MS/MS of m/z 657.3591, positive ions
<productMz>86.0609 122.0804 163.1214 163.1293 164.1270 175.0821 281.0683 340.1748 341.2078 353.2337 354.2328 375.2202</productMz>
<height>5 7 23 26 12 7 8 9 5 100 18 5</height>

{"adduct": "[2M+Na]+", "formula": "C16H23N5O2", "precursor_ion": "C32H46N10NaO4+", "smiles": "Cc1nn(CCOC)c(C)c1NC(=O)c1cc(C)nnc1CC", "instrument": "Bruker timsTOF Pro 2", "collision_energy": "20/40/60 eV combined"}
